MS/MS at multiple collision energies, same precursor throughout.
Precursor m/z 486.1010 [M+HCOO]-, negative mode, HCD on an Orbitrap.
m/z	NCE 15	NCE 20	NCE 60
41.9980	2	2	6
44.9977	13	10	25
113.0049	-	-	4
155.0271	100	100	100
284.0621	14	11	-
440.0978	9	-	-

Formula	C21H20ClN5O2S
Smiles	Cc1cc(C)c(OCC(=O)NCc2ccc(-c3nn4c(C)nnc4s3)cc2)c(Cl)c1
